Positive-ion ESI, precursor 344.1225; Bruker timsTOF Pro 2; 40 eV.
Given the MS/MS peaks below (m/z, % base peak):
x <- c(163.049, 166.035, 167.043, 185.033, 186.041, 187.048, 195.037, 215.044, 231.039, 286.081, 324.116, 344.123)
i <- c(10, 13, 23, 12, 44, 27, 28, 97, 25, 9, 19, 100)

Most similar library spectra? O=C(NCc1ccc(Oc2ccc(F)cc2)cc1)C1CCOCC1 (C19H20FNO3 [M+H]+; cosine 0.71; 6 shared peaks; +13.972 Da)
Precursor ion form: [M+H]+
Formula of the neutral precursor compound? C15H16F3N3O3
RDB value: 8
What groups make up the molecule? amide; alcohol; methoxy; pyridine; pyrrolidine; imidazole; trifluoromethyl
Tentative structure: COC1CC(CO)N(C(=O)c2ccc3nc(C(F)(F)F)cn3c2)C1
